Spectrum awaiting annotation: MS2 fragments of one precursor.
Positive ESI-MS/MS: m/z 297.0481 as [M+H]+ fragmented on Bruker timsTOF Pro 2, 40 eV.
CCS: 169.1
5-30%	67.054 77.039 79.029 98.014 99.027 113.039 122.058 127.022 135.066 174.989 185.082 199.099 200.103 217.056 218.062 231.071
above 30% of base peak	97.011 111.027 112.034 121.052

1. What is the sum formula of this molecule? C11H12N4O2S2
2. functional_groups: aniline nitrogen, nitrile, sulfonamide, thiophene, pyrazole
3. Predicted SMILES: Cc1cc(S(=O)(=O)Nc2nn(C)cc2C#N)sc1C
